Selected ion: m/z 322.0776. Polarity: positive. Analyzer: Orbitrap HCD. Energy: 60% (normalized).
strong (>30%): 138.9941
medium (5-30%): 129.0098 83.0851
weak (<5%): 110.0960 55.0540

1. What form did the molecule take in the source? [M+H]+
2. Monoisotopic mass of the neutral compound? 321.0703
3. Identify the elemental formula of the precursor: C15H17ClN3OS+
4. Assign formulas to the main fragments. 138.9941 C7H4ClO+; 83.0851 C6H11+; 55.0540 C4H7+
5. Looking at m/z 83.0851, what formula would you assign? C6H11+
6. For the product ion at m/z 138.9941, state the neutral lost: C8H13N3S
7. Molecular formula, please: C15H16ClN3OS
8. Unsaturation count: 9
9. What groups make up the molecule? amide, benzene ring, aryl chloride
10. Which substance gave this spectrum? 4-chloro-N-(5-cyclohexyl-1,3,4-thiadiazol-2-yl)benzamide
11. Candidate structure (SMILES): O=C(Nc1nnc(C2CCCCC2)s1)c1ccc(Cl)cc1
